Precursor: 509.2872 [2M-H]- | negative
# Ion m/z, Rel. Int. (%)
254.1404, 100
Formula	C13H21NO4
Instrument	Bruker timsTOF Pro 2
Collision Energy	20 eV
Ccs	220.6
